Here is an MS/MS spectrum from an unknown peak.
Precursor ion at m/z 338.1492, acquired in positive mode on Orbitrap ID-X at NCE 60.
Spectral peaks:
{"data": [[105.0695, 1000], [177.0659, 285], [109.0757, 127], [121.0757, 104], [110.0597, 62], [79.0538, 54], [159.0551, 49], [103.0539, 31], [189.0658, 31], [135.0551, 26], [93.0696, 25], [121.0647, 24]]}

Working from [M+H]+: M = 338.1492 - 1.0073 = 337.1419 Da.
A 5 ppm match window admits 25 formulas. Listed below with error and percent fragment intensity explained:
C14H20ClN7O +0.4 ppm, 100%
C13H20N7O2P +0.9 ppm, 100%
C19H19N3O3 -2.1 ppm, 100%
C12H16FN9O2 +2.4 ppm, 100%
C12H19N9OS -4.2 ppm, 100%
Coverage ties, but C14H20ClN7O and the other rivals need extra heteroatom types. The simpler C19H19N3O3 is right (-2.1 ppm; RDBE 12).
Peak-by-peak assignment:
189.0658 C10H9N2O2+, loss of C9H11NO
177.0659 C9H9N2O2+, loss of C10H11NO
159.0551 C9H7N2O+, loss of C10H13NO2
105.0695 C8H9+, loss of C11H11N3O3
103.0539 C8H7+, loss of C11H13N3O3
79.0538 C6H7+, loss of C13H13N3O3
Fragmentation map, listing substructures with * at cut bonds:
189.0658 *COc1cc(=O)n2cccc(C)c2n1
177.0659 *Oc1cc(=O)n2cccc(C)c2n1
159.0551 *c1cc(=O)n2cccc(C)c2n1
105.0695 *Cc1ccc(C)cc1
Hence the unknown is Cc1ccc(CNC(=O)COc2cc(=O)n3cccc(C)c3n2)cc1, corresponding to C19H19N3O3.
